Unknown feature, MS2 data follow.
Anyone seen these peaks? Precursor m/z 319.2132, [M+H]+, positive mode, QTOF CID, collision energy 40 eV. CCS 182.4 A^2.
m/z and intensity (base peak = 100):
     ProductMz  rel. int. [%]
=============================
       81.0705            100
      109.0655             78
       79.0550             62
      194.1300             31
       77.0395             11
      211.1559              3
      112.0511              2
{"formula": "C17H26N4O2", "smiles": "N(C(=O)C(C)=C1CCC1)C1CCCCC1Cc1n[nH]c(=O)n1C"}
